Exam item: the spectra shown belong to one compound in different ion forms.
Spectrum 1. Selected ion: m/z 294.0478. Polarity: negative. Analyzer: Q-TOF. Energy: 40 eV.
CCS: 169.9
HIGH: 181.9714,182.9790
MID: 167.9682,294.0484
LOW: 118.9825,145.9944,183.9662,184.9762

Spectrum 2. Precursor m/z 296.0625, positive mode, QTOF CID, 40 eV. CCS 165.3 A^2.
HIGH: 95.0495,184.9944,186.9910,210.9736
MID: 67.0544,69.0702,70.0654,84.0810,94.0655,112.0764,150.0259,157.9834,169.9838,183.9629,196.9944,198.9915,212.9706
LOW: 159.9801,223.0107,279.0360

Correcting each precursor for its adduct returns 295.0551 from 294.0478 as [M-H]-; 295.0552 from 296.0625 as [M+H]+.
{"formula": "C13H14ClN3OS", "fragments": "from the [M+H]+ precursor, 196.9944 C8H6ClN2S+, 184.9944 C7H6ClN2S+, 112.0764 C6H10NO+, 95.0495 C6H7O+, 84.0810 C5H10N+", "smiles": "O=C1CCCC(CNc2nc3cc(Cl)ccc3s2)N1", "name": "(6R)-6-{[(5-chloro-1,3-benzothiazol-2-yl)amino]methyl}piperidin-2-one"}
